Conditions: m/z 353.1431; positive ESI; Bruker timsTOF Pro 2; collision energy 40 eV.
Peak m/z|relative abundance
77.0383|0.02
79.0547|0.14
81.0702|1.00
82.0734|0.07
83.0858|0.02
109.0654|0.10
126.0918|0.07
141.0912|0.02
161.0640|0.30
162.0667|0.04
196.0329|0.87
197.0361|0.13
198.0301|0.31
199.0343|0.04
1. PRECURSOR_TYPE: [M+H]+
2. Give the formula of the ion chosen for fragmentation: C18H23ClFN2O2+
3. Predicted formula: C18H22ClFN2O2
4. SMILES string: COC1CCCC(C(=O)NCCc2c[nH]c3cc(F)c(Cl)cc23)C1
